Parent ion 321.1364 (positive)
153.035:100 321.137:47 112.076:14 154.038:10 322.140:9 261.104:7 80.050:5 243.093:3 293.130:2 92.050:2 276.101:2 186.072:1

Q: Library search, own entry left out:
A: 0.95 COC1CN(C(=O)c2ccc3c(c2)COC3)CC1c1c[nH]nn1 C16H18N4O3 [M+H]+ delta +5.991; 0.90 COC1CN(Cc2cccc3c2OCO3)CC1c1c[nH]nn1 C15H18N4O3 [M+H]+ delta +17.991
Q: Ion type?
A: [M+H]+
Q: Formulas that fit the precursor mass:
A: C7H19ClF2N8O2 (+1.1 ppm), C15H17FN4O3 (+2.0 ppm), C9H18FN8O2P (+5.3 ppm), C16H26Cl2O2 (-5.8 ppm); 49 CHNOPSFCl formulas within 10 ppm
Q: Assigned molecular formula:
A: C15H17FN4O3
Q: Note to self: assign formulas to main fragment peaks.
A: 153.035 C8H6FO2+; 112.076 C6H10NO+; 80.050 C5H6N+
Q: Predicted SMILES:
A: COC1CN(C(=O)c2ccc(CO)c(F)c2)CC1c1c[nH]nn1
Q: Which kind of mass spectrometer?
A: Bruker timsTOF Pro 2
Q: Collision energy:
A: 20 eV
Q: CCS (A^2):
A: 174.3
